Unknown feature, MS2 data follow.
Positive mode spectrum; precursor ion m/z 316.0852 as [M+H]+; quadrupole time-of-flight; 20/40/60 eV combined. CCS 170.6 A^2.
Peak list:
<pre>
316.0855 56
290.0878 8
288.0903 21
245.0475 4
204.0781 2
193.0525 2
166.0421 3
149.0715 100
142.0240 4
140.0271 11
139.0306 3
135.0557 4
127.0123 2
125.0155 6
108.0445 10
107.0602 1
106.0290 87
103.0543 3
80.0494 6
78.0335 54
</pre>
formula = C16H14ClN3O2
smiles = O=C1NCCN(C(=O)c2cccnc2)C1c1ccccc1Cl
